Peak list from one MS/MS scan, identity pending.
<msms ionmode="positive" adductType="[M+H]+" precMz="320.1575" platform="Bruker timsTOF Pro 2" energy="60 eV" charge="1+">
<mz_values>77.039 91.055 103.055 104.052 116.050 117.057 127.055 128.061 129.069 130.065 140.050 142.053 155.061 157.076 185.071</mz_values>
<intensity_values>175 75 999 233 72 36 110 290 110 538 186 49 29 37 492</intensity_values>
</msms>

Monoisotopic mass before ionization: 319.1496
For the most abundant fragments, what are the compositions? 185.071 C11H9N2O+; 140.050 C10H6N+; 77.039 C6H5+
State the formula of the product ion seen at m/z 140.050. C10H6N+
m/z 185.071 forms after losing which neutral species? C6H11F2N
What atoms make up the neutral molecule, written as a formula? C17H19F2N3O
RDBE: 9
List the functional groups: amide; benzene ring; piperidine; pyrazole
Proposed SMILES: Cc1c(-c2ccccc2)n[nH]c1C(=O)N1CCC(F)(F)C(C)C1
